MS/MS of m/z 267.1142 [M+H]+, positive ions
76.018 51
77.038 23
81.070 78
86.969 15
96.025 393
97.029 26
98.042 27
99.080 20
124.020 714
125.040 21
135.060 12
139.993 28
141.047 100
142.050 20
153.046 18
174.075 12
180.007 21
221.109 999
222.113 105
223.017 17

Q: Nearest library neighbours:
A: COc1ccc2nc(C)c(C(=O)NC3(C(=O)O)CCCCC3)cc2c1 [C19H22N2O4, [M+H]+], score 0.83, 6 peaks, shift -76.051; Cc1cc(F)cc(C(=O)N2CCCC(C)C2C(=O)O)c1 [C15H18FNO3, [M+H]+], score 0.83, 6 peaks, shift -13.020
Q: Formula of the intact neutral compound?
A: C13H15FN2O3
Q: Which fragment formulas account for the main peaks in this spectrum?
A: 221.109 C12H14FN2O+; 141.047 C6H6FN2O+; 124.020 C6H3FNO+; 96.025 C5H3FN+; 81.070 C6H9+; 76.018 C5H2N+
Q: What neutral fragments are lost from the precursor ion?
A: CH2O2 (formic acid (or H2O + CO)) to 221.109
Q: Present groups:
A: carboxylic acid; amide; pyridine; aryl fluoride
Q: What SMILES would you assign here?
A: O=C(NC1(C(=O)O)CCCCC1)c1ccncc1F
Q: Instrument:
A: Bruker timsTOF Pro 2
Q: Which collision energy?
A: stepped 20/40/60 eV
Q: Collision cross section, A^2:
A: 189.0
